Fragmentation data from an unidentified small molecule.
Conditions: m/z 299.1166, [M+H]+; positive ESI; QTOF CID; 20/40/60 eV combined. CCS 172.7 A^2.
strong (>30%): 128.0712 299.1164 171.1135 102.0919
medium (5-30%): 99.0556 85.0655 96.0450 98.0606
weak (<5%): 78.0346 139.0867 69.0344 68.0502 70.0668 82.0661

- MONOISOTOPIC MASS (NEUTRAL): 298.1084
- Ion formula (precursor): C14H20ClN2O3+
- Annotation, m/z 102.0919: C5H12NO+
- Molecular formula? C14H19ClN2O3
- Unsaturation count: 6
- What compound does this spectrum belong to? N-[2-(3-chlorophenoxy)ethyl]-3-(methoxymethyl)azetidine-1-carboxamide
- Deduced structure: COCC1CN(C(=O)NCCOc2cccc(Cl)c2)C1
